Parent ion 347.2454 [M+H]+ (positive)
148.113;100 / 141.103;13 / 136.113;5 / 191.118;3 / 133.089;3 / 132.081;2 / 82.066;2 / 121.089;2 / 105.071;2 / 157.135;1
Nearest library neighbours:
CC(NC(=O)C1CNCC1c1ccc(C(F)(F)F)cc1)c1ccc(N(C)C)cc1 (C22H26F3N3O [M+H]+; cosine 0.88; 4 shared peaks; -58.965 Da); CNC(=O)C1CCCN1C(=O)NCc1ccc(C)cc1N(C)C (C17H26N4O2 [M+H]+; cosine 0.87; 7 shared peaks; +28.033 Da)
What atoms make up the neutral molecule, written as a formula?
C19H30N4O2
Can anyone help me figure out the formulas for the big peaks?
191.118 C11H15N2O+; 148.113 C10H14N+; 141.103 C7H13N2O+; 136.113 C9H14N+; 133.089 C9H11N+
Proposed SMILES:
CC(=O)N1CCC(CN(C)C(=O)NCc2ccc(C)cc2N(C)C)C1
Exam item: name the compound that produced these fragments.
3-[(1-acetylpyrrolidin-3-yl)methyl]-1-{[2-(dimethylamino)-4-methylphenyl]methyl}-3-methylurea
Instrument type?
Bruker timsTOF Pro 2
Energy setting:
40 eV
CCS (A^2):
185.3
